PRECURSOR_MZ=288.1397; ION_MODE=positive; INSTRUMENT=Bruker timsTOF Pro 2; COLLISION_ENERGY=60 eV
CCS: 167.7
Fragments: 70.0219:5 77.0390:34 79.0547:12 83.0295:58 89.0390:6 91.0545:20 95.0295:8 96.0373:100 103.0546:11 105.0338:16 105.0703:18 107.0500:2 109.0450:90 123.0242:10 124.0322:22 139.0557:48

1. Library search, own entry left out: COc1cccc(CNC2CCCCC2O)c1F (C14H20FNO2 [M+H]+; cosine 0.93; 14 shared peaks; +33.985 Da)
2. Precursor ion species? [M+H]+
3. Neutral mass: 287.1322
4. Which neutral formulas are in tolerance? C8H20F2N5O2P (+0.5 ppm), C17H18FNO2 (+0.9 ppm), C11H20F3NO4 (-7.0 ppm); 24 CHNOPSFCl formulas within 10 ppm
5. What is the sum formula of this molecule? C17H18FNO2
6. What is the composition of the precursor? C17H19FNO2+
7. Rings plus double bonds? 9
8. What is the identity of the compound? N-[(2-fluoro-3-methoxyphenyl)methyl]-3,4-dihydro-2H-1-benzopyran-3-amine
9. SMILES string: c1(OC)cccc(CNC2COc3ccccc3C2)c1F
